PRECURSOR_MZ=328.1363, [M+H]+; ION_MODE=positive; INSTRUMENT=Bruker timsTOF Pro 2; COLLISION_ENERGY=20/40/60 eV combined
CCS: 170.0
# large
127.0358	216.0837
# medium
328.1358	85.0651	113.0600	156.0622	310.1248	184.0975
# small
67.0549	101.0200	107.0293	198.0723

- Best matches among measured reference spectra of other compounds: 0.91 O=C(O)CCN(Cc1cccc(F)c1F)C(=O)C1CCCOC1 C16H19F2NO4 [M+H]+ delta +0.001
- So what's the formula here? C16H19F2NO4
- Key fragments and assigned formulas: 216.0837 C10H12F2NO2+; 156.0622 C8H8F2N+; 127.0358 C7H5F2+; 113.0600 C6H9O2+; 85.0651 C5H9O+
- The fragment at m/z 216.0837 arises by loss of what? C6H8O2
- Assigned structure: O=C(O)CCN(Cc1ccc(F)c(F)c1)C(=O)C1CCCOC1
